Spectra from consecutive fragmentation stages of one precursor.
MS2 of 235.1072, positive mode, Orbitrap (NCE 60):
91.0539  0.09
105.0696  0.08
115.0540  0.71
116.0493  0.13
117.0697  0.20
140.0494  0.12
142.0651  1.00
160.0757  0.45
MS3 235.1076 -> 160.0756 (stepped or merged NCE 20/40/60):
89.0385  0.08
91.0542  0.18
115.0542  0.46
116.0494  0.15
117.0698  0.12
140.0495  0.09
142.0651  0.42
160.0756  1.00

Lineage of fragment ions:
C12H15N2O3+ -(C2H5NO2)-> C10H10NO+
Q: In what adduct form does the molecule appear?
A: [M+H]+
Q: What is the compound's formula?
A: C12H14N2O3
Q: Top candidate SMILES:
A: O=C(O)CNC(=O)N1CCc2ccccc2C1
